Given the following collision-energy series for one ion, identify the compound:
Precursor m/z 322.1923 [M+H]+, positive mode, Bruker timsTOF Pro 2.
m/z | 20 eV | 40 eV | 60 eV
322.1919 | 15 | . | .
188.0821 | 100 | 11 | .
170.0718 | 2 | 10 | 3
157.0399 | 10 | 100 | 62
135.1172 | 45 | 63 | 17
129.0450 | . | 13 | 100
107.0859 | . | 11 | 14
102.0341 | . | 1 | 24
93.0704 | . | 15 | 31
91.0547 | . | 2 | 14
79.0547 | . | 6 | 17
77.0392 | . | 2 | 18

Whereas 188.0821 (C10H10N3O+) is the most intense fragment under gentle conditions, 129.0450 (C8H5N2+) prevails under harsh ones.
1. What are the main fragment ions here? 188.0821 C10H10N3O+, 157.0399 C9H5N2O+, 135.1172 C10H15+, 129.0450 C8H5N2+, 107.0859 C8H11+, 93.0704 C7H9+, 79.0547 C6H7+, 77.0392 C6H5+
2. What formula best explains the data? C20H23N3O
3. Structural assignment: CN(C(=O)c1cccc2nccnc12)C1C2CC3CC(C2)CC1C3
